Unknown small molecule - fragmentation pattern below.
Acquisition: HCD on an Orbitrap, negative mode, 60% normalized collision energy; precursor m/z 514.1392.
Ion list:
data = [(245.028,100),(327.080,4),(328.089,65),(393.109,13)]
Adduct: [M+Cl]-
Formula: C23H25ClF3N5O
Name: NVS-PAK1-1
Smiles: CC(C)NC(=O)N1CCC(N=C2Nc3cc(F)ccc3N(CC(F)F)c3ccc(Cl)cc32)C1
